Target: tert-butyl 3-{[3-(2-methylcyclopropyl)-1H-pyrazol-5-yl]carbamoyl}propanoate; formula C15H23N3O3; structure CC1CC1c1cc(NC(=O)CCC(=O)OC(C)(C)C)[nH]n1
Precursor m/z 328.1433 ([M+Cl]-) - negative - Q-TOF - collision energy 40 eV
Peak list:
136.0869:24 162.0670:21 172.0879:5 174.1039:18 188.0830:3 190.0984:49 218.0943:100
